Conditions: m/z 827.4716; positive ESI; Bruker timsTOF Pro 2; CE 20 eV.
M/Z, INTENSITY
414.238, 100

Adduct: [2M+H]+
Neutral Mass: 413.2315
Formula: C23H31N3O4
Fragments: 414.238 C23H32N3O4+
